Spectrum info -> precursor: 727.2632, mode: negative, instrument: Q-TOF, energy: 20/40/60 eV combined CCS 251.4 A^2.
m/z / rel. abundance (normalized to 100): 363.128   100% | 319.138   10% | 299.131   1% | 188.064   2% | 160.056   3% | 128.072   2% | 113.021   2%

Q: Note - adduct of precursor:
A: [2M-H]-
Q: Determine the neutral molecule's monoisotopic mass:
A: 364.1347
Q: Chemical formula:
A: C17H18F2N4O3
Q: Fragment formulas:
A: 319.138 C16H17F2N4O-
Q: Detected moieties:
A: carboxylic acid, amide, benzene ring, piperidine, aryl fluoride
Q: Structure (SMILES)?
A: Cc1c(C(=O)N2CCCC(C(=O)O)C2)nnn1Cc1ccc(F)cc1F
